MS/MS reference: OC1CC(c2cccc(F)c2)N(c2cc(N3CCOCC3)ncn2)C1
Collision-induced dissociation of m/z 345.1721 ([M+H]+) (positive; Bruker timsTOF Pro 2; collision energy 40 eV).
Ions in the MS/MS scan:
DOMINANT [30-100%]:
218.117 223.120 [C10H15N4O2+]
INTERMEDIATE [5-30%]:
137.079 147.061 [C10H8F+] 179.084 181.109 217.109 [C11H13N4O+] 327.162 [C18H20FN4O+] 345.172 [C18H22FN4O2+]
MINOR [0-5%]:
163.098 [C8H11N4+] 180.095 193.109 [C9H13N4O+]
